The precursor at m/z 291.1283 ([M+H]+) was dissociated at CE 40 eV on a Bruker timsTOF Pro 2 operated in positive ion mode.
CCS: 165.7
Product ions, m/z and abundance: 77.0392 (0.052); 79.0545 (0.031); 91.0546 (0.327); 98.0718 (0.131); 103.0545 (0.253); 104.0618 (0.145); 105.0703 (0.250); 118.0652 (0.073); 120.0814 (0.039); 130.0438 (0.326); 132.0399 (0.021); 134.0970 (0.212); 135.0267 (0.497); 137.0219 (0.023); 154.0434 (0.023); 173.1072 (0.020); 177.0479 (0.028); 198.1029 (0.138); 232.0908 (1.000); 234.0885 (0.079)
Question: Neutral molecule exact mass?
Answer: 290.1201
Question: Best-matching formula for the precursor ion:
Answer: C14H19N4OS+
Question: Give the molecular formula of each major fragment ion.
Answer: 232.0908 C12H14N3S+, 135.0267 C8H7S+, 134.0970 C9H12N+, 130.0438 C4H8N3S+, 105.0703 C8H9+, 104.0618 C8H8+, 103.0545 C8H7+, 91.0546 C7H7+
Question: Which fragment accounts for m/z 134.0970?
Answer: C9H12N+
Question: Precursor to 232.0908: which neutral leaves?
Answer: C2H5NO
Question: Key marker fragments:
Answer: 91.0546 = benzyl/tropylium, 77.0392 = phenyl
Question: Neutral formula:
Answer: C14H18N4OS
Question: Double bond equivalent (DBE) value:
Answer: 8
Question: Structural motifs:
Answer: amide, thioether, benzene ring
Question: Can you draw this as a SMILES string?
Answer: CCc1nnc(SC(Cc2ccccc2)C(=O)NC)[nH]1
